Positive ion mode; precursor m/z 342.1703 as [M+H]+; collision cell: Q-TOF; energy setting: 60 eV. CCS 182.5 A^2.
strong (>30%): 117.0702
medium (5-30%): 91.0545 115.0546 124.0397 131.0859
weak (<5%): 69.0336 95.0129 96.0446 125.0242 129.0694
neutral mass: 341.1627
diagnostic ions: 91.0545 = benzyl/tropylium
formula: C20H23NO4
smiles: CC(C)C1CCc2ccccc2C1NC(=O)c1ccoc1CC(=O)O
